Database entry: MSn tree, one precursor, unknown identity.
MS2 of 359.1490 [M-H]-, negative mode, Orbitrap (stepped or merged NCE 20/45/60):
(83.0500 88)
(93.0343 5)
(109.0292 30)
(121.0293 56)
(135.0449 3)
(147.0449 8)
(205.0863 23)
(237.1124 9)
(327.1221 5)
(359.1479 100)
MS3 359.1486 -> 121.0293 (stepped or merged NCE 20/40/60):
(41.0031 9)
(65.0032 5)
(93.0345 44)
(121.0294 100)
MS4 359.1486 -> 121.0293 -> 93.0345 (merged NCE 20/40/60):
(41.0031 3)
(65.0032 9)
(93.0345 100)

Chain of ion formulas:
C20H23O6- -(C13H18O4)-> C7H5O2- -(CO)-> C6H5O-
Write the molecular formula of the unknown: C20H24O6. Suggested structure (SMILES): C(=O)(CCc1ccc(O)c(O)c1)CCC(Cc1ccc(O)c(O)c1)OC.
